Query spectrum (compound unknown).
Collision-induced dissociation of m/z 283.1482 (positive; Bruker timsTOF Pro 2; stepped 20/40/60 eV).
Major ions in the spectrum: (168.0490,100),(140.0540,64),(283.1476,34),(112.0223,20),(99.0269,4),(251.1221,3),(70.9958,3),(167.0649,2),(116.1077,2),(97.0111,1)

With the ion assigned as [M+H]+, the free molecule has mass 283.1482 - 1.0073 = 282.1409.
We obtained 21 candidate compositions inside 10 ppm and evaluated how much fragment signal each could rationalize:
C11H23FN2O3S -1.5 ppm, 4%
C14H22N2O2S +2.6 ppm, 100%
C9H23ClN6S +5.6 ppm, 54%
C7H19FN8OS +8.0 ppm, 100%
Result: C14H22N2O2S (+2.6 ppm, RDBE 5). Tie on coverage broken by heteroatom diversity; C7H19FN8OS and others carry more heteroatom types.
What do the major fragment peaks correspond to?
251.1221 C13H19N2OS+, loss of methanol (CH4O)
168.0490 C8H10NOS+, loss of C6H13NO
140.0540 C7H10NS+, loss of C7H13NO2
112.0223 C5H6NS+, loss of C9H17NO2
Likely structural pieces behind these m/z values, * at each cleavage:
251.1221 *CC1CCC1NC(=O)CCCc1csc(C)n1
168.0490 *C(=O)CCCc1csc(C)n1
140.0540 *CCCc1csc(C)n1
112.0223 *Cc1csc(C)n1
The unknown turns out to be N-[(1R,2S)-2-(methoxymethyl)cyclobutyl]-4-(2-methyl-1,3-thiazol-4-yl)butanamide; its formula is C14H22N2O2S and its SMILES is C1CC(NC(=O)CCCc2csc(C)n2)C1COC.
